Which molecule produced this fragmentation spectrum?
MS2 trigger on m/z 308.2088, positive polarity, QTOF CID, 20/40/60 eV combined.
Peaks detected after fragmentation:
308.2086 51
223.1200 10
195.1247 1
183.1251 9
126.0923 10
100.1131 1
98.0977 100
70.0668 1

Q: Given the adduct [M+H]+, what is the neutral mass? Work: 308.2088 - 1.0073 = 307.2015 Da.
Accurate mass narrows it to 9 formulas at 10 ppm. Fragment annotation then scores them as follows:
C12H26FN5O3 -1.4 ppm, 100%
C15H25N5O2 +2.3 ppm, 100%
C13H30N3O3P -3.1 ppm, 100%
C14H30ClN3O2 -3.7 ppm, 86%
C10H26ClN9 +5.1 ppm, 86%
Rather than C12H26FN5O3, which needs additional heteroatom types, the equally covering C15H25N5O2 is selected (+2.3 ppm, RDBE 6).
Fragment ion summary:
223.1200 C10H15N4O2+, loss of C5H11N
183.1251 C8H15N4O+, loss of C7H11NO
126.0923 C7H12NO+, loss of C8H14N4O
98.0977 C6H12N+, loss of C9H14N4O2
Substructure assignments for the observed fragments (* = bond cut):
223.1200 *CC(=O)N1CC(OC)CC1c1nc(C)n[nH]1
183.1251 *N1CC(OC)CC1c1nc(C)n[nH]1
126.0923 *C(=O)CN(CC)C1CC1
98.0977 *CN(CC)C1CC1
The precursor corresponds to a C15H25N5O2 species with structure CCN(CC(=O)N1CC(OC)CC1c1nc(C)n[nH]1)C1CC1.
